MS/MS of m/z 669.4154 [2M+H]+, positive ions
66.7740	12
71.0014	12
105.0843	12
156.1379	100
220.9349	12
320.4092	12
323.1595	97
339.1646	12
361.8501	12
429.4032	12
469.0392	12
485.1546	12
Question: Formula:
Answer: C19H27FN2O2
Question: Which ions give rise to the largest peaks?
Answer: 156.1379 C9H18NO+
Question: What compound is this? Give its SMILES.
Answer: Cc1cc(C(C)NC(=O)N2CCCC(OC3CCC3)C2)ccc1F
Question: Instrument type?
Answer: Bruker timsTOF Pro 2
Question: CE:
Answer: 60 eV
Question: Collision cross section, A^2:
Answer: 267.7
